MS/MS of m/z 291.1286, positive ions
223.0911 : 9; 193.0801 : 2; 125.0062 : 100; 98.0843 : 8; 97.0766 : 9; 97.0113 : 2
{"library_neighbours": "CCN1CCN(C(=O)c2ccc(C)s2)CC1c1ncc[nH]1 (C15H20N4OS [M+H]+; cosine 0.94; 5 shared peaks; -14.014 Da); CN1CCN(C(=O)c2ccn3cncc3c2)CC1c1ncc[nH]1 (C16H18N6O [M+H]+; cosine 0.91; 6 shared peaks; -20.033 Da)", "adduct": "[M+H]+", "candidate_formulas": "C9H13F3N8 (-0.7 ppm), C15H24Cl2O (+3.1 ppm), C14H18N4OS (+4.1 ppm), C11H14N8O2 (-9.1 ppm), C13H17F3N2O2 (-10.0 ppm); 29 CHNOPSFCl formulas within 10 ppm", "formula": "C14H18N4OS", "precursor_ion": "C14H19N4OS+", "smiles": "Cc1ccc(C(=O)N2CCN(C)C(c3ncc[nH]3)C2)s1", "name": "2-(1H-imidazol-2-yl)-1-methyl-4-(5-methylthiophene-2-carbonyl)piperazine", "instrument": "Bruker timsTOF Pro 2", "collision_energy": "40 eV"}
